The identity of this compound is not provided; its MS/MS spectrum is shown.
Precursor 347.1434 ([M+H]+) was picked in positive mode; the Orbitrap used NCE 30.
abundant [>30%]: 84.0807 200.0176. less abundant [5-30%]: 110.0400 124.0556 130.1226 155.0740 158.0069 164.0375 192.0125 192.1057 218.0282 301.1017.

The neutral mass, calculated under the [M+H]+ assumption, is 347.1434 - 1.0073 = 346.1361 Da.
formula_candidates=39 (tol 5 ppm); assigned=C15H23FN2O4S; error=-0.4 ppm; rdbe=5
Reading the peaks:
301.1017 C13H18FN2O3S+, loss of ethanol (C2H6O)
218.0282 C8H9FNO3S+, loss of C7H15NO
200.0176 C8H7FNO2S+, loss of C7H17NO2
164.0375 C5H10NO3S+, loss of C10H14FNO
158.0069 C6H5FNOS+, loss of C9H19NO3
130.1226 C7H16NO+, loss of C8H8FNO3S
124.0556 C7H7FN+, loss of C8H17NO4S
110.0400 C6H5FN+, loss of C9H19NO4S
84.0807 C5H10N+, loss of C10H14FNO4S; tetrahydropyridinium (piperidine type)
Assigned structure CCOC1CCCN(S(=O)(=O)c2cc(F)ccc2NCCO)C1; molecular formula C15H23FN2O4S.
